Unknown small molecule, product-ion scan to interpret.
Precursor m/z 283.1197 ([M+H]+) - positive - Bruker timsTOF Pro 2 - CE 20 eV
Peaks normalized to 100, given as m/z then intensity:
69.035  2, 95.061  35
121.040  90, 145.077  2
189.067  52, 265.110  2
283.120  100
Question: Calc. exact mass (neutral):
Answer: 282.1117
Question: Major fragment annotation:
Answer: 189.067 C10H9N2O2+, 121.040 C6H5N2O+, 95.061 C5H7N2+
Question: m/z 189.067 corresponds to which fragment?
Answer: C10H9N2O2+
Question: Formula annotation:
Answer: C15H14N4O2
Question: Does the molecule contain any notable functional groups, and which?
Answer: amide, pyridine
Question: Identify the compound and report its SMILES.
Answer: C1CC1(C(=O)Nc1cccnc1)C(=O)Nc1cccnc1
